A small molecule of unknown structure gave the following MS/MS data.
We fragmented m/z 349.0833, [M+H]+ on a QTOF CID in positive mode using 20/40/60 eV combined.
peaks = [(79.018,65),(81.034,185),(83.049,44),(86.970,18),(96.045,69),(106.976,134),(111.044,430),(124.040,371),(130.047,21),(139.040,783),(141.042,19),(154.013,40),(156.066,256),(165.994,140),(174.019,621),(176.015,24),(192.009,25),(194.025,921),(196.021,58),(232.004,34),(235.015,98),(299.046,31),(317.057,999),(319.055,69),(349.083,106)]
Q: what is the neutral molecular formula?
C14H15F3N2O3S
Structure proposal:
C(CC)(NC(=O)c1ccc(COC)o1)c1nc(C(F)(F)F)cs1
What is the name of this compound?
5-(methoxymethyl)-N-{1-[4-(trifluoromethyl)-1,3-thiazol-2-yl]propyl}furan-2-carboxamide
